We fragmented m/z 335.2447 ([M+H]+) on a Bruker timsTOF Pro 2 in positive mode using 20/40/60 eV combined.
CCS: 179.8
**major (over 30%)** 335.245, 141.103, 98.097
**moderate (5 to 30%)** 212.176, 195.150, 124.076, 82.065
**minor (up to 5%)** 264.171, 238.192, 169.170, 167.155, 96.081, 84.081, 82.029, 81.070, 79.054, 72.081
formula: C18H30N4O2
smiles: Cc1noc(C)c1C(C)NC(=O)N1CCCCC(N2CCCC2)C1
